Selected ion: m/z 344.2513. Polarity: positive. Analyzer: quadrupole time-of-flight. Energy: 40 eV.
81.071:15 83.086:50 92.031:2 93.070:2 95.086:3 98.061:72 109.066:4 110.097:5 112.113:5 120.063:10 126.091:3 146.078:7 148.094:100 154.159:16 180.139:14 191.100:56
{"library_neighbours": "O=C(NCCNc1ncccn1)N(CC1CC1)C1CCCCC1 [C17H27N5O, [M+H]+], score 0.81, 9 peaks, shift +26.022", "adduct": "[M+H]+", "candidate_formulas": "C20H35ClFN (-0.5 ppm), C13H29N9O2 (-1.2 ppm), C18H31F2N3O (+1.5 ppm), C10H30FN9O3 (-4.5 ppm), C17H33N3O4 (-9.0 ppm); 9 CHNOPSFCl formulas within 10 ppm", "formula": "C18H31F2N3O", "fragments": "191.100 C8H13F2N2O+; 148.094 C7H12F2N+; 98.061 C5H8NO+", "smiles": "O=C(NC1CCN(CC(F)F)CC1)N(CC1CC1)C1CCCCC1"}
